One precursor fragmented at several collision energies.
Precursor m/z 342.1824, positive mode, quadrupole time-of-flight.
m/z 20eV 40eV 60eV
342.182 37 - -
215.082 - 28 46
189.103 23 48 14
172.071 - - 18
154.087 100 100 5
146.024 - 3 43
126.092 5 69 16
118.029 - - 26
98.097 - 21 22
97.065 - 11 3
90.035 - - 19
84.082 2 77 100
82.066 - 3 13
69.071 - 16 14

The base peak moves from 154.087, C8H12NO2+, at the lowest energy to 84.082, C5H10N+, at the highest.
Question: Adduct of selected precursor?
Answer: [M+H]+
Question: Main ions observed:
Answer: 215.082 C12H11N2O2+; 189.103 C11H13N2O+; 154.087 C8H12NO2+; 126.092 C7H12NO+; 118.029 C7H4NO+; 98.097 C6H12N+; 97.065 C6H9O+; 90.035 C6H4N+
Question: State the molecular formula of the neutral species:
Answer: C19H23N3O3
Question: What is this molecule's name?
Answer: N-[3-(4,5-dimethyl-1,3-oxazol-2-yl)phenyl]-1-methyl-2-oxoazepane-3-carboxamide
Question: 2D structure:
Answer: Cc1nc(-c2cccc(NC(=O)C3CCCCN(C)C3=O)c2)oc1C
